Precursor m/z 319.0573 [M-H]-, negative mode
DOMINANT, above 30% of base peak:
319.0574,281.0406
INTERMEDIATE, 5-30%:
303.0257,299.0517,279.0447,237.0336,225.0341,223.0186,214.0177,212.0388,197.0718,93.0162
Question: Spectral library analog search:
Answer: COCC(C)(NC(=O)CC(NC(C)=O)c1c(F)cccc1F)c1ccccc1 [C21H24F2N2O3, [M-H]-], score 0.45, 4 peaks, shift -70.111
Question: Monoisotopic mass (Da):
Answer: 320.0642
Question: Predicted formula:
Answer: C12H14F2N2O4S
Question: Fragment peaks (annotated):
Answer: 303.0257 C11H9F2N2O4S-; 299.0517 C12H12FN2O4S-; 281.0406 C12H10FN2O3S-; 279.0447 C12H11N2O4S-; 225.0341 C9H9N2O3S-
Question: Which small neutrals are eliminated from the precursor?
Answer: FH (hydrogen fluoride) to 299.0517
Question: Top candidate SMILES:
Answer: Cc1c(C(=O)N2CC(O)(C(F)F)C2)cccc1S(N)(=O)=O
Question: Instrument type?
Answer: Bruker timsTOF Pro 2
Question: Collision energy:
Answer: 20 eV
Question: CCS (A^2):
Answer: 170.1
